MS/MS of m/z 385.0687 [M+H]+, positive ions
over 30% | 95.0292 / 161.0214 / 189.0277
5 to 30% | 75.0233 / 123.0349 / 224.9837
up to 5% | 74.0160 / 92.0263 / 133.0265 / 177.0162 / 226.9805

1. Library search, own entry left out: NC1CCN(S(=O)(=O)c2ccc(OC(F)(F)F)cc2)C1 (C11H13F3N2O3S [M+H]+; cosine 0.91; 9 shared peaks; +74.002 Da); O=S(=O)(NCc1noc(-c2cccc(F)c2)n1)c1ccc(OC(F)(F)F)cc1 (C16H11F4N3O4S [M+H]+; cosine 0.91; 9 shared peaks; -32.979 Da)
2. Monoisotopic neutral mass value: 384.0603
3. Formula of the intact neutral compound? C13H15F3N2O6S
4. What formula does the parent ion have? C13H16F3N2O6S+
5. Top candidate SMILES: CC(NC(=O)CCNS(=O)(=O)c1ccc(OC(F)(F)F)cc1)C(=O)O
6. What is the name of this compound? (2S)-2-{3-[4-(trifluoromethoxy)benzenesulfonamido]propanamido}propanoic acid
7. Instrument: Bruker timsTOF Pro 2
8. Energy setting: 60 eV
9. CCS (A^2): 184.9
